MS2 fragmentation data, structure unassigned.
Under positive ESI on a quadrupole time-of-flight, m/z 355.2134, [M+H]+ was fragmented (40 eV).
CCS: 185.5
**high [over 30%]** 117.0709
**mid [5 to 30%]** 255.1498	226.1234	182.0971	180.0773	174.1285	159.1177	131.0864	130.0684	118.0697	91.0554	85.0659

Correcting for [M+H]+, the parent compound comes out at 355.2134 - 1.0073 = 354.2061 Da.
formula_candidates=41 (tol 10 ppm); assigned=C20H26N4O2; error=+1.5 ppm; rdbe=10
Annotated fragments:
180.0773 C8H10N3O2+, loss of C12H17N
174.1285 C12H16N+, loss of C8H11N3O2
159.1177 C12H15+, loss of C8H12N4O2
117.0709 C9H9+, loss of C11H18N4O2
91.0554 C7H7+, loss of C13H20N4O2; benzyl/tropylium
Annotation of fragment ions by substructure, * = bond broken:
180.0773 *C(=O)c1cn(C2CCOCC2)nn1
174.1285 *N1CC(C)(C)CC1c1ccccc1
159.1177 *CC(C)(C)CC(*)c1ccccc1
91.0554 *C(*)c1ccccc1
Formula C20H26N4O2 - structure CC1(C)CC(c2ccccc2)N(C(=O)c2cn(C3CCOCC3)nn2)C1.
